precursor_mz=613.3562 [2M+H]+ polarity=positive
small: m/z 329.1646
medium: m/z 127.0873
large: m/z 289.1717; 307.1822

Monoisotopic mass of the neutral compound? 306.1744. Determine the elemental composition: C17H23FN2O2. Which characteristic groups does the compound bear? lactam, alcohol, tertiary amine, benzene ring, piperidine, aryl fluoride. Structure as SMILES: CN1CCC(N2CCC(O)(Cc3cccc(F)c3)CC2)C1=O. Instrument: Bruker timsTOF Pro 2. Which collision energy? 40 eV. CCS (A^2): 234.6.
